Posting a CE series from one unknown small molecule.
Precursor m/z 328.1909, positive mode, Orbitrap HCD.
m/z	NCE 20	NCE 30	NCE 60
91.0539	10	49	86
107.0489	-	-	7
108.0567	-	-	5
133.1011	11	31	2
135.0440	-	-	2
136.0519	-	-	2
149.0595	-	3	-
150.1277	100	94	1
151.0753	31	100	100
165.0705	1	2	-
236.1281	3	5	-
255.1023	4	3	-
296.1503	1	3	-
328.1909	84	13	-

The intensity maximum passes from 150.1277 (C10H16N+) at low energy to 151.0753 (C9H11O2+) at high energy.
Adduct: [M+H]+
Fragments: 151.0753 C9H11O2+, 150.1277 C10H16N+, 133.1011 C10H13+, 91.0539 C7H7+
Formula: C20H25NO3
Smiles: COc1ccc(CC(=O)NCCCCc2ccccc2)cc1OC
